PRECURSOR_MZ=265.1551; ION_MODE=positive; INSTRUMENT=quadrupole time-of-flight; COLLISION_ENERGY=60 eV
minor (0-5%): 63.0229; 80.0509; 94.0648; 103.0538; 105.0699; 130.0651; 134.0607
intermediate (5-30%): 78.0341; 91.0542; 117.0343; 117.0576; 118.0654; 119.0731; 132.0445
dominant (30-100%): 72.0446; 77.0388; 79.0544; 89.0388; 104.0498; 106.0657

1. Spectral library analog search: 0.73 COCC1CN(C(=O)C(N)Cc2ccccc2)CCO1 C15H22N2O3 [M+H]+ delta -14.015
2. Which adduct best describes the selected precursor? [M+H]+
3. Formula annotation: C14H20N2O3
4. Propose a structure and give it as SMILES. COCCC(=O)Nc1ccc(C)c(C(=O)N(C)C)c1
